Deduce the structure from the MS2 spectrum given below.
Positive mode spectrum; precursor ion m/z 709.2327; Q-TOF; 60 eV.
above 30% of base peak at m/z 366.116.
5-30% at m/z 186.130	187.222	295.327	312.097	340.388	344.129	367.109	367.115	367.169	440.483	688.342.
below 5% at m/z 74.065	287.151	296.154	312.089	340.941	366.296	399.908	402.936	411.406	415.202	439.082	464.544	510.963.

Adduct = [2M+Na]+
Formula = C19H18FNO4
Groups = ester, amide, methoxy, benzene ring, morpholine, aryl fluoride
Smiles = COC(=O)c1cccc(C(=O)N2CCOC(c3ccccc3F)C2)c1
